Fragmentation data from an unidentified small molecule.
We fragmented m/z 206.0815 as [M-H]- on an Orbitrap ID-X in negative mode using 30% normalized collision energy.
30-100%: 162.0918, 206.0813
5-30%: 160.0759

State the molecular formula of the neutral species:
C11H13NO3
Structure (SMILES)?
c12ccc(OC)cc1NC(C(=O)O)CC2
